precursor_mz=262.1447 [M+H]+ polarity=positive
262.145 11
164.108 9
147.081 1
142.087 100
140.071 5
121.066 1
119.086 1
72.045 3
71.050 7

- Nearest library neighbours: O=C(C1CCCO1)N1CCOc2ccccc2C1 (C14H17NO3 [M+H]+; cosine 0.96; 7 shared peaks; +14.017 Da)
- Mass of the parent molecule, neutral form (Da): 261.1365
- What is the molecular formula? C15H19NO3
- Write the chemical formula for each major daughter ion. 164.108 C10H14NO+; 142.087 C7H12NO2+; 71.050 C4H7O+
- Compound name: 7-methyl-4-[(2S)-oxolane-2-carbonyl]-2,3,4,5-tetrahydro-1,4-benzoxazepine
- Top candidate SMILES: Cc1ccc2c(c1)CN(C(=O)C1CCCO1)CCO2
- Instrument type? Bruker timsTOF Pro 2
- Which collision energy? stepped 20/40/60 eV
- CCS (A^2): 157.4
